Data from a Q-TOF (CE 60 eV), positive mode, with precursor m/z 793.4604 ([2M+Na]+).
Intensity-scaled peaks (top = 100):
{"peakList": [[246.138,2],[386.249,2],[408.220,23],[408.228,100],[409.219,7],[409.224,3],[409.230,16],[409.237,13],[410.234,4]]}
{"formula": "C22H31N3O3", "smiles": "O=C(CN1CCCC(CC2CCOC2)C1)Nc1cccc(C(=O)NC2CC2)c1", "name": "N-cyclopropyl-3-(2-{3-[(oxolan-3-yl)methyl]piperidin-1-yl}acetamido)benzamide"}
